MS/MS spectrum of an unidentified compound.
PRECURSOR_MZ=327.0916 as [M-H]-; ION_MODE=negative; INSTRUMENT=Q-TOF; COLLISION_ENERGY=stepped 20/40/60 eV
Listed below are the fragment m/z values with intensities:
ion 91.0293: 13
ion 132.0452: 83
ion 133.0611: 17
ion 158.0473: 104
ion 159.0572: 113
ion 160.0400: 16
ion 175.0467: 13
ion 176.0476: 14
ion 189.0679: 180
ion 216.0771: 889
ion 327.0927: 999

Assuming [M-H]-, subtracting the adduct gives 327.0916 + 1.0073 = 328.0989 Da for the neutral.
Mass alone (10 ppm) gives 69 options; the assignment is C15H18ClFN2O3, error -0.4 ppm, RDBE 7.
My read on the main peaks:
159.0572 C6H8FN2O2-, loss of C9H9ClO
132.0452 C8H6NO-, loss of C7H11ClFNO2
Conclusion: (2S,4R)-1-[2-(3-chloro-2-ethoxyphenyl)acetyl]-4-fluoropyrrolidine-2-carboxamide, C15H18ClFN2O3, CCOc1c(Cl)cccc1CC(=O)N1CC(F)CC1C(N)=O.
